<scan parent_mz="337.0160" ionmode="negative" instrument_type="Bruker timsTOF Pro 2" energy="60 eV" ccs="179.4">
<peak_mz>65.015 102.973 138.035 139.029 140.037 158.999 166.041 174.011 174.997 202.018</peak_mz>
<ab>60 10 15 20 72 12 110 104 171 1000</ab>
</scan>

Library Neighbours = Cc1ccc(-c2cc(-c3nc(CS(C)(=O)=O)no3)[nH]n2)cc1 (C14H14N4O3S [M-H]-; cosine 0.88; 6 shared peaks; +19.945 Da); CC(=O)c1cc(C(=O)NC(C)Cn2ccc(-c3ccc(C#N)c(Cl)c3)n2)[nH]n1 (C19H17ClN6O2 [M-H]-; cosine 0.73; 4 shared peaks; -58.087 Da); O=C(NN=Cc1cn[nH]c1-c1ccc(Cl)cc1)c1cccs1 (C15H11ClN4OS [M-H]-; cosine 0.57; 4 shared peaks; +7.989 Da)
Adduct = [M-H]-
Formula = C13H11ClN4O3S
Groups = sulfone; benzene ring; pyrazole; aryl chloride
Smiles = c1(CS(C)(=O)=O)noc(-c2cc(-c3ccc(Cl)cc3)n[nH]2)n1
